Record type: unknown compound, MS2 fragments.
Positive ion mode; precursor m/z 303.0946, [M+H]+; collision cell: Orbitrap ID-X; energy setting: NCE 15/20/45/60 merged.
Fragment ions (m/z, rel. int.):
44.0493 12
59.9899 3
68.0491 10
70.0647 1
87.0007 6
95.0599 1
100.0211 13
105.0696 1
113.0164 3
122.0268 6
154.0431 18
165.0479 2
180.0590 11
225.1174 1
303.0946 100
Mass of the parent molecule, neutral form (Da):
302.0871
Give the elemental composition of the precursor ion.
C11H19N4O2S2+
Exercise: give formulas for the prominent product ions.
154.0431 C6H8N3S+, 100.0211 C4H6NS+, 44.0493 C2H6N+
Note: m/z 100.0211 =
C4H6NS+
Proposed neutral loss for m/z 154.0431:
C5H11NO2S
Candidate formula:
C11H18N4O2S2
Calculate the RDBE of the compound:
5
Substructures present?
sulfonamide
SMILES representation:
CN(CC1CN(c2nc(C3CC3)ns2)C1)S(C)(=O)=O
